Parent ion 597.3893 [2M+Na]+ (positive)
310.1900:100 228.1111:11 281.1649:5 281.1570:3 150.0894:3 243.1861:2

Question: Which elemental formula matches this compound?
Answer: C17H25N3O
Question: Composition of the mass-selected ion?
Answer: C34H50N6NaO2+
Question: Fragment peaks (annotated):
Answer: 310.1900 C17H25N3NaO+; 228.1111 C11H15N3NaO+
Question: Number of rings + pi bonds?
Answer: 7
Question: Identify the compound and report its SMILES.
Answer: Cc1cnc(CCNC(=O)C2NCC23CCCC3)c(C)c1
Question: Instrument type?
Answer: Bruker timsTOF Pro 2
Question: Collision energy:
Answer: 60 eV
Question: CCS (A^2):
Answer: 247.9
